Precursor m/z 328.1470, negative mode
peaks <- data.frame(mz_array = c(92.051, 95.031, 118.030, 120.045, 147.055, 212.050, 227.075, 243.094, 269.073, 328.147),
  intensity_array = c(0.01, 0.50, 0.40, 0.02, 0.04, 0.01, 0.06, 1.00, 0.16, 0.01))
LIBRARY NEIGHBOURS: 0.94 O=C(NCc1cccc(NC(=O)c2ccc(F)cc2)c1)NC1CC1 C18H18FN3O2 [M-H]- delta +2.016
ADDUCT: [M-H]-
FORMULA: C18H20FN3O2
GROUPS: amide; urea; benzene ring; aryl fluoride
SMILES: CC(C)NC(=O)NCc1cccc(NC(=O)c2ccc(F)cc2)c1
INSTRUMENT: Bruker timsTOF Pro 2
COLLISION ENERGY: 40 eV
CCS: 180.6
